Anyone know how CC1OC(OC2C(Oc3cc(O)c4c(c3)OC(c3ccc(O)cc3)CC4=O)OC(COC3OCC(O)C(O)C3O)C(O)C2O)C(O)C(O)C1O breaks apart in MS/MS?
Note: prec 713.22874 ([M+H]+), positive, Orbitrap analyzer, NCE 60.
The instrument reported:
m_z: 57.03331 rel: 6 assignment: C3H5O+ / m_z: 67.01769 rel: 4 assignment: C4H3O+
m_z: 69.03316 rel: 4 assignment: C4H5O+ / m_z: 71.04888 rel: 15 assignment: C4H7O+
m_z: 73.02813 rel: 5 assignment: C3H5O2+ / m_z: 83.04890 rel: 4 assignment: C5H7O+
m_z: 85.02813 rel: 18 assignment: C4H5O2+ / m_z: 97.02832 rel: 5 assignment: C5H5O2+
m_z: 119.04907 rel: 5 assignment: C8H7O+ / m_z: 147.04416 rel: 28 assignment: C9H7O2+
m_z: 153.01828 rel: 100 assignment: C7H5O4+ / m_z: 165.01849 rel: 3 assignment: C8H5O4+
m_z: 171.02907 rel: 16 assignment: C7H7O5+ / m_z: 195.02934 rel: 6 assignment: C9H7O5+
m_z: 231.02954 rel: 3 / m_z: 273.07706 rel: 14 assignment: C15H13O5+
